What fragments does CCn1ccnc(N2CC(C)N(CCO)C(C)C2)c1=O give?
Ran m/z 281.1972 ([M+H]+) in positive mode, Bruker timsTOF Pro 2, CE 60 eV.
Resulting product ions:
medium: 110.0484 [C5H6N2O+] 135.0558 [C7H7N2O+] 152.0822 [C7H10N3O+] 139.0762 164.0829 [C8H10N3O+] 112.0544 124.0517 [C5H6N3O+] 93.0463 [C5H5N2+] 102.0925 [C5H12NO+] 107.0607 [C6H7N2+] 117.0451 123.0578 [C6H7N2O+] | strong: 111.0436 125.0721 [C6H9N2O+] 136.0506 [C6H6N3O+] 83.0483 [C5H7O+]
CCS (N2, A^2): 168.7
